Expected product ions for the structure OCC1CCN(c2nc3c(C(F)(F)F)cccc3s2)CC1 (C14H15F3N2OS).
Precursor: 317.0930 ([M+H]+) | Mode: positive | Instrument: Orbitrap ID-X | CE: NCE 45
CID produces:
Mass | RA | Annotation
189.0116 | 3 | 
207.0223 | 8 | 
257.0742 | 8 | C14H13N2OS+
297.0866 | 100 | C14H15F2N2OS+
317.0929 | 9 | C14H16F3N2OS+
